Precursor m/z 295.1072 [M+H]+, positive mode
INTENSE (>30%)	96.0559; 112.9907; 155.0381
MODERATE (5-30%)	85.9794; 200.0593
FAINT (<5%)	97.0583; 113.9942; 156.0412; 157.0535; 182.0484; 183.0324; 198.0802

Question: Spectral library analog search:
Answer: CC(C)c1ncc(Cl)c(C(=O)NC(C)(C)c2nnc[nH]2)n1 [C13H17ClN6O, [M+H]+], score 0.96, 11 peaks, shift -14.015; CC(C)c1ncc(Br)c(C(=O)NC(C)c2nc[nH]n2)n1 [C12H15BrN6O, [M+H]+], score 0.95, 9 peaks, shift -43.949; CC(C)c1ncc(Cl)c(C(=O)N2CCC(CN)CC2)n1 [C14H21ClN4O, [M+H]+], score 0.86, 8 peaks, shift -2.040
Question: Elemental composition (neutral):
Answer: C12H15ClN6O
Question: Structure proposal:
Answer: CC(C)c1ncc(Cl)c(C(=O)NC(C)c2nc[nH]n2)n1
Question: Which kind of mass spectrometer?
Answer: Bruker timsTOF Pro 2
Question: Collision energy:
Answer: 40 eV
Question: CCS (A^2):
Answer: 171.9
